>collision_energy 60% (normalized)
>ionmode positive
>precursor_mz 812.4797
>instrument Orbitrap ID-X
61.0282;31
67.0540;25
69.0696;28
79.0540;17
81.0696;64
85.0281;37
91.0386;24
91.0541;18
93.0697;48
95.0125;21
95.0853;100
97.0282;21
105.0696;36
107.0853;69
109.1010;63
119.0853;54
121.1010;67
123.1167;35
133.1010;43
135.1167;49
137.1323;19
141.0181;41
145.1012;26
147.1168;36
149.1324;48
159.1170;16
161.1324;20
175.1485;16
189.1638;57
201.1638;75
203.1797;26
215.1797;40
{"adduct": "[M+NH4]+", "neutral_mass": "794.4453", "precursor_ion": "C42H70NO14+", "fragments": "201.1638 C15H21+; 189.1638 C14H21+; 121.1010 C9H13+; 119.0853 C9H11+; 109.1010 C8H13+; 107.0853 C8H11+; 95.0853 C7H11+; 81.0696 C6H9+", "formula": "C42H66O14", "rdbe": "10", "class": "Lipids and lipid-like molecules > Prenol lipids > Terpene glycosides", "np_class": "Terpenoids; Triterpenoids; Oleanane triterpenoids", "groups": "carboxylic acid, alcohol, glycoside", "smiles": "CC1(C)CCC2(C(=O)O)CCC3(C)C(=CCC4C5(C)CCC(OC6OC(C(=O)O)C(O)C(OC7OC(CO)C(O)C(O)C7O)C6O)C(C)(C)C5CCC43C)C2C1", "name": "Calenduloside G"}
